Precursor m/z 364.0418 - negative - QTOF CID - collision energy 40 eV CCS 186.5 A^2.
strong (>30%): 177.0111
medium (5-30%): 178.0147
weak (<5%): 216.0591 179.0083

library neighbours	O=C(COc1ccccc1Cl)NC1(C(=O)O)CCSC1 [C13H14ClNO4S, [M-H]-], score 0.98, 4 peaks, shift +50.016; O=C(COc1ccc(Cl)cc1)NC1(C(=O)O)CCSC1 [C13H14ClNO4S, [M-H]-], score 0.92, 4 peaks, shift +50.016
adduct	[M-H]-
formula	C17H16ClNO4S
smiles	O=C(COc1ccc(Cl)c2ccccc12)NC1(C(=O)O)CCSC1
